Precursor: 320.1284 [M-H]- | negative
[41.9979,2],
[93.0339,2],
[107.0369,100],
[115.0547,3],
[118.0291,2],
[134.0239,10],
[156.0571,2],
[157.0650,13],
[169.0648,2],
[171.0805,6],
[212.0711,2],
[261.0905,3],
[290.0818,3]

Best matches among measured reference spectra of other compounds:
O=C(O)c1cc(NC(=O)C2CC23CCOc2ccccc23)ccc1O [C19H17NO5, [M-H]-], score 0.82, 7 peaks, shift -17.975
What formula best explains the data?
C20H19NO3
Marker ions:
41.9979 = cyanate
Predicted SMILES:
CCc1oc(-c2ccccc2)cc1C(=O)Nc1ccc(OC)cc1
Instrument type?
Orbitrap ID-X
CE:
NCE 60
